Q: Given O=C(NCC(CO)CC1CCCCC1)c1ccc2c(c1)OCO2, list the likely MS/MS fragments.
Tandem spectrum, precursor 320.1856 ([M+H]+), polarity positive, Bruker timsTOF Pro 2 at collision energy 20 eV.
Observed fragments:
(149.024,100) = C8H5O3+
(154.159,8) = C10H20N+
(302.176,11) = C18H24NO3+
(303.163,11) = C18H23O4+
(320.186,52) = C18H26NO4+
